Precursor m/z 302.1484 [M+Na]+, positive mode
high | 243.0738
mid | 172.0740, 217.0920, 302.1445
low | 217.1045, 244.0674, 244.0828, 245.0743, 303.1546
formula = C14H21N3O3
rdbe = 6
smiles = c1cccc(NCC(=O)NC(=O)NCCC)c1OCC
instrument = Bruker timsTOF Pro 2
collision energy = 20 eV
ccs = 181.2
